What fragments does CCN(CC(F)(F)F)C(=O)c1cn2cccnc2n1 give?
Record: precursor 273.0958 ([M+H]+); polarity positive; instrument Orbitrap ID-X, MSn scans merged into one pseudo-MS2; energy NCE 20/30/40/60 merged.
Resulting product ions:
strong (>30%): 164.0454
medium (5-30%): 56.0494 [C3H6N+] 64.0181 [C4H2N+] 82.0286 [C4H4NO+] 118.0399 139.0004 273.0958
weak (<5%): 78.9970 81.0446 91.0290 109.0395 146.0349
